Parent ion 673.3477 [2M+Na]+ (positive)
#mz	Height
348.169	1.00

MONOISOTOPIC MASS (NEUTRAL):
325.1790
Determine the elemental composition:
C19H23N3O2
Fragment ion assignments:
348.169 C19H23N3NaO2+
Instrument:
Bruker timsTOF Pro 2
CE:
20/40/60 eV combined
Collision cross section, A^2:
254.8
